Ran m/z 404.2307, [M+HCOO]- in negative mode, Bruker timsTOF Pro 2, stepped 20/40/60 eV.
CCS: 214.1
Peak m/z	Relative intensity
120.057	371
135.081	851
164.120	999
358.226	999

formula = C19H29N5O2
smiles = CCN(CC)c1ccc(NC(=O)NC2CCN(C(=O)C3CC3)CC2)cn1
